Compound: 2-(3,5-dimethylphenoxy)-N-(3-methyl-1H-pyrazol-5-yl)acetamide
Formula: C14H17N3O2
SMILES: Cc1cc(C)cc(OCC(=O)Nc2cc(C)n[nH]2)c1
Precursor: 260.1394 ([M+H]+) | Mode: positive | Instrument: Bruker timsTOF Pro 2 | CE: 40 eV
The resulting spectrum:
strong (>30%): 97.064 110.072 [C5H8N3+] 105.070 [C8H9+]
medium (5-30%): 83.061 [C4H7N2+] 135.081 [C9H11O+] 79.055 [C6H7+] 96.056 [C4H6N3+] 138.067 [C6H8N3O+] 91.054 [C7H7+] 103.055 [C8H7+] 107.086 [C8H11+] 77.039 [C6H5+] 160.076 [C10H10NO+] 81.045 [C4H5N2+] 93.045
weak (<5%): 108.056 [C5H6N3+]
CCS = 169.6
